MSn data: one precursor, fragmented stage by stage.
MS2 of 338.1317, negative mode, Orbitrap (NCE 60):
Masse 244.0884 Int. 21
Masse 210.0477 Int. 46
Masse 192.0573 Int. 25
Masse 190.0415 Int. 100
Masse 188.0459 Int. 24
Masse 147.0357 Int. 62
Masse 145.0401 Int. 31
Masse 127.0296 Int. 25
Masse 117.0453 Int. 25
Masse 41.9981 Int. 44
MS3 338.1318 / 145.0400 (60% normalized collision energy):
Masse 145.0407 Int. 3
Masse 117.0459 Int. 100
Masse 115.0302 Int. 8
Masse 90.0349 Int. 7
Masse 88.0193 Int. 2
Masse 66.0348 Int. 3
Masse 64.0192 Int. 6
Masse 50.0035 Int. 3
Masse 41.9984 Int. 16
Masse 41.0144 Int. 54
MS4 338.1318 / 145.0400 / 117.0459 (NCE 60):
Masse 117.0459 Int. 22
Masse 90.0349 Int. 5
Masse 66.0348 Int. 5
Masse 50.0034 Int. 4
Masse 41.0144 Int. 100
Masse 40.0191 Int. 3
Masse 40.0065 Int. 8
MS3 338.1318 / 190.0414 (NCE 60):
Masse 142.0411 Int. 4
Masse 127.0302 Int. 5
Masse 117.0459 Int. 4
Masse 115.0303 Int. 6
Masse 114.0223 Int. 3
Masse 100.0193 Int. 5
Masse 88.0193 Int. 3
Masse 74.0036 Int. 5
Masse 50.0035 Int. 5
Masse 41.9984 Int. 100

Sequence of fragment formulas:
C16H18F2N3O3-, minus C8H13F2NO2 gives C8H5N2O-, minus CO gives C7H5N2-
ADDUCT: [M-H]-
FORMULA: C16H19F2N3O3
SMILES: O=C(NC1(CCO)CCOCC1)c1cccc2[nH]c(C(F)F)nc12
